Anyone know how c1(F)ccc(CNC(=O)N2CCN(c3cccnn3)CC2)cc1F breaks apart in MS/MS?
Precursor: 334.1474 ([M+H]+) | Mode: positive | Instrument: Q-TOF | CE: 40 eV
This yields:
(122.0716 1000) = C6H8N3+
(148.0874 541) = C8H10N3+
(165.1138 308) = C8H13N4+
(191.0929 251) = C9H11N4O+
(127.0357 233) = C7H5F2+
(163.0618 172) = C7H7N4O+
(149.0866 116)
(120.0562 95)
(96.0559 85) = C4H6N3+
(95.0606 70) = C5H7N2+
(165.0772 42) = C7H9N4O+
(148.0508 31) = C7H6N3O+
(135.0670 28) = C6H7N4+
(70.0656 26) = C4H8N+
